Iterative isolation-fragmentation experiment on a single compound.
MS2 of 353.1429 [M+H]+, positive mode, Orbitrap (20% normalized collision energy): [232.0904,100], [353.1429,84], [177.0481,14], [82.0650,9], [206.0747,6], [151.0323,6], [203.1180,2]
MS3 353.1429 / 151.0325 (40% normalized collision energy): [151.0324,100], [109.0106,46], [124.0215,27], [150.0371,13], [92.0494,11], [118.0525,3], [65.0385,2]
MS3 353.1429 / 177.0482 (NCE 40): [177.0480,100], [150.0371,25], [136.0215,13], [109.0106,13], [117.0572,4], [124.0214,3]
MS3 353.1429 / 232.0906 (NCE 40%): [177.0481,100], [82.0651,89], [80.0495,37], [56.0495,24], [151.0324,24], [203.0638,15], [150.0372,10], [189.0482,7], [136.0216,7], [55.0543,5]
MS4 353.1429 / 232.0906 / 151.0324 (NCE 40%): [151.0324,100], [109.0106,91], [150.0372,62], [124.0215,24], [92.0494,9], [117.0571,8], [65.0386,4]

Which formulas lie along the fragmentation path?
C19H21N4OS+, minus C12H14N2O gives C7H7N2S+
C19H21N4OS+, minus C10H12N2O gives C9H9N2S+
C19H21N4OS+, minus C7H7NO gives C12H14N3S+, minus C5H7N gives C7H7N2S+
Composition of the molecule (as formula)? C19H20N4OS
Which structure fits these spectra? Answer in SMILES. O=C(CN1CCN(c2nc3ccccc3s2)CC1)Nc1ccccc1
